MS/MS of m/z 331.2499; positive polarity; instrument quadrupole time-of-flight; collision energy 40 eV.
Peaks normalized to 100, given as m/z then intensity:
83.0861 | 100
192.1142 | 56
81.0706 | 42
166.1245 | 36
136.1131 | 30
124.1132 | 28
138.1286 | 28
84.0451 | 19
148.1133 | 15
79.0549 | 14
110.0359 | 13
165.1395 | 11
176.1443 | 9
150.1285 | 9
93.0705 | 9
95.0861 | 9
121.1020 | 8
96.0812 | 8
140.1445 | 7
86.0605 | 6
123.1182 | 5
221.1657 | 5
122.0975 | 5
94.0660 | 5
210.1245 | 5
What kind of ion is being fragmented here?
[M+H]+
Based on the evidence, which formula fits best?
C19H30N4O
Write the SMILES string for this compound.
C1CCC(C2CCCC2)N1C(=O)c1nnn(CC2CCCC2)c1C
